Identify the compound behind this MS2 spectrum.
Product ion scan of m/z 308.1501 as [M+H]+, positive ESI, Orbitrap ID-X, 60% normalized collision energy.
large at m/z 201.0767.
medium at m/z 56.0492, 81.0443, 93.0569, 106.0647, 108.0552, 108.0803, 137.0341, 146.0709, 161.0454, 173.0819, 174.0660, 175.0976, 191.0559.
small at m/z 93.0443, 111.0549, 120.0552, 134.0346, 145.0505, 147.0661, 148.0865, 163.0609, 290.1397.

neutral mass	307.1433
precursor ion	C17H18N5O+
fragments	201.0767 C10H9N4O+; 175.0976 C9H11N4+; 173.0819 C9H9N4+; 161.0454 C7H5N4O+; 108.0803 C7H10N+
formula	C17H17N5O
rdbe	12
groups	urea; benzene ring; pyridine
smiles	Cc1ccc(NC(=O)Nc2cccn3nc(C4CC4)nc23)cc1
name	3-{2-CYCLOPROPYL-[1,2,4]TRIAZOLO[1,5-A]PYRIDIN-8-YL}-1-(4-METHYLPHENYL)UREA
